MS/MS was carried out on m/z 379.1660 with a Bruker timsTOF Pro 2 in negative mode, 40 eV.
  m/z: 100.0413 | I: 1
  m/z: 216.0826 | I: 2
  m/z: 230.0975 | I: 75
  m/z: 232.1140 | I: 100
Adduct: [M+HCOO]-
Best-fit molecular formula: C21H22N2O2
Top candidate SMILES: OCC(C)NC(=O)Cc1c(C)nc2ccccc2c1-c1ccccc1
